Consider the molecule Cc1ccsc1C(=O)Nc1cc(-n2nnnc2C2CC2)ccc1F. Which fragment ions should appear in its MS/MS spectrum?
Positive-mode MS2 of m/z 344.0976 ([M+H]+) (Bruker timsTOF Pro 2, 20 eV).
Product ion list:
major: 125.0060 [C6H5OS+]. moderate: 127.0022; 190.0779; 218.0730; 301.0813; 344.0985 [C16H15FN5OS+]. minor: 99.0265 [C5H7S+]; 277.0557; 298.0804; 316.0923.
CCS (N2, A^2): 181.4
